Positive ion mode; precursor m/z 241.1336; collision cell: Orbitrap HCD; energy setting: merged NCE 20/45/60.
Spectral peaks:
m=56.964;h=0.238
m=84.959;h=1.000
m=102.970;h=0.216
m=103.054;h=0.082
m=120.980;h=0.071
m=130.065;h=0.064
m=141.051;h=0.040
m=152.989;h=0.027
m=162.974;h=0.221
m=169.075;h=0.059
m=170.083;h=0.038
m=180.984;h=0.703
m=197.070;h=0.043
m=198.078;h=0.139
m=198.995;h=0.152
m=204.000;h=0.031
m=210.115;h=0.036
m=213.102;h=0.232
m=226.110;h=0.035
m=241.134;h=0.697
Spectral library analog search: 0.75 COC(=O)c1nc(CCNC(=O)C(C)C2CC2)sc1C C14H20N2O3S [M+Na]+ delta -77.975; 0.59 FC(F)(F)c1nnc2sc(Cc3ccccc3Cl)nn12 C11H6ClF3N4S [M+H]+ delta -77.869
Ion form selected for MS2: [M+H-H2O]+
Mass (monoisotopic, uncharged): 258.1368
Formulas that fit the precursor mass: C15H18N2O2 (+0.2 ppm), C7H20ClFN6O (-0.9 ppm), C8H18N8S (-2.4 ppm), C12H22ClF3 (+2.6 ppm); 8 CHNOPSFCl formulas within 5 ppm
Proposed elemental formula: C15H18N2O2
MS2 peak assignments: 213.102 C13H13N2O+, 198.078 C12H10N2O+, 130.065 C9H8N+
Mass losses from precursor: C2H4 (ethylene) to 213.102
Suggested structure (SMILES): COc1cccc2c(N3CCCC(O)C3)nccc12
Common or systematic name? (3S)-1-(5-methoxyisoquinolin-1-yl)piperidin-3-ol
